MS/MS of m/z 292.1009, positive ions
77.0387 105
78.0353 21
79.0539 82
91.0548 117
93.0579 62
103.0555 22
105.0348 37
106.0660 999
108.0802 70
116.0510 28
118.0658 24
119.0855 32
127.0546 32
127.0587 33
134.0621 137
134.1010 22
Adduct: [M+H]+
Formula: C15H17NO3S
Groups: amide, benzene ring, furan
Smiles: Cc1ccccc1NC(=O)C(C)S(=O)c1ccoc1C
Instrument: Bruker timsTOF Pro 2
Collision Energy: 60 eV
Ccs: 161.5
